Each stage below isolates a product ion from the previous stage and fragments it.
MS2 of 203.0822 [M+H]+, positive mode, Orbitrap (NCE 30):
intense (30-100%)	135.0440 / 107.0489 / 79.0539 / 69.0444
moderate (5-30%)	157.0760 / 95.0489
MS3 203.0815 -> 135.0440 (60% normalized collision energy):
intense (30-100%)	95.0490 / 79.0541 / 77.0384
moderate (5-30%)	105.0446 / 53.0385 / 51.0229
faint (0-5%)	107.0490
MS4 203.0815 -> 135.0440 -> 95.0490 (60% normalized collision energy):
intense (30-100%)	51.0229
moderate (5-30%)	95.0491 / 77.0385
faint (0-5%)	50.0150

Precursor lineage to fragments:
C11H11N2O2+ -(C3H4N2)-> C8H7O2+ -(C2O)-> C6H7O+
{"formula": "C11H10N2O2", "smiles": "O=C(O)C(c1ccccc1)n1cccn1", "name": "2-phenyl-2-(1H-pyrazol-1-yl)acetic acid"}
